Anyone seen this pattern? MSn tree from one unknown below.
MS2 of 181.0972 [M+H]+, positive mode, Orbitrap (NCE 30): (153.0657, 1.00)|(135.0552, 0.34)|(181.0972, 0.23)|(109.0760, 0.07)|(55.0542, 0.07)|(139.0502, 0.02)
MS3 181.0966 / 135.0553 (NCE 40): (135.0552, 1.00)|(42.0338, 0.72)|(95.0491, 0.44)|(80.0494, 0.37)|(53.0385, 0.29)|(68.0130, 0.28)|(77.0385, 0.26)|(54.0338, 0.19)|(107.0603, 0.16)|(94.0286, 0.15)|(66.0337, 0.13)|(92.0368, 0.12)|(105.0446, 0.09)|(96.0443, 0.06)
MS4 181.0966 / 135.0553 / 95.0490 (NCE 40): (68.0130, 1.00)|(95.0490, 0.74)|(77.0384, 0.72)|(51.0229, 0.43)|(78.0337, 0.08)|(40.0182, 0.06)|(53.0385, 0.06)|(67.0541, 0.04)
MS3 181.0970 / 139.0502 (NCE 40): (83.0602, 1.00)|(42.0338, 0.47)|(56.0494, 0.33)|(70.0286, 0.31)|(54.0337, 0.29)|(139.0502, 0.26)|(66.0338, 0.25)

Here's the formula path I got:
C9H13N2O2+, minus C2H6O gives C7H7N2O+, minus CN2 gives C6H7O+
C9H13N2O2+, minus C3H6 gives C6H7N2O2+
Formula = C9H12N2O2
Smiles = C(=O)(O)c1cn(C)nc1C1CCC1
Name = 3-cyclobutyl-1-methyl-1H-pyrazole-4-carboxylic acid
